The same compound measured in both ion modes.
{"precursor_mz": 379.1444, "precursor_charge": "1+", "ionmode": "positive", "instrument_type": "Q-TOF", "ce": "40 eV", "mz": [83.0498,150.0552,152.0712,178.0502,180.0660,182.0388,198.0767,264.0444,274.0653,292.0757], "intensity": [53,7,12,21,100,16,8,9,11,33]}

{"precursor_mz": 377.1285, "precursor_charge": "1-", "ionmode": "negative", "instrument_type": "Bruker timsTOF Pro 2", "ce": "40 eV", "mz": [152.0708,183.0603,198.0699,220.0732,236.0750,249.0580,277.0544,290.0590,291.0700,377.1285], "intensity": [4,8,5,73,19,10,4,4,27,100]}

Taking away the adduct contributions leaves 378.1371 from 379.1444 as [M+H]+, 378.1358 from 377.1285 as [M-H]-.
Question: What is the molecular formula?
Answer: C17H22N4O4S
Question: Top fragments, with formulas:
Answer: from the [M+H]+ precursor, 292.0757 C13H14N3O3S+, 182.0388 C7H8N3OS+, 180.0660 C9H10NO3+, 178.0502 C9H8NO3+, 83.0498 C5H7O+
Question: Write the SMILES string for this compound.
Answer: n1c(CN2CCOCC2)csc1NC(=O)c1coc(C2CCOCC2)n1
